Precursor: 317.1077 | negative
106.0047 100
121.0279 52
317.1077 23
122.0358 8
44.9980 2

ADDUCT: [M-H]-
NEUTRAL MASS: 318.1150
FORMULA: C15H18N4O2S
FRAGMENTS: 122.0358 C5H4N3O-; 121.0279 C5H3N3O-; 106.0047 C4N3O-
RDBE: 9
SMILES: Cc1nc(C#N)c(NCC(c2cccs2)N2CCOCC2)o1
INSTRUMENT: Orbitrap ID-X, MSn scans merged into one pseudo-MS2
COLLISION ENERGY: merged NCE 20/30/40/60
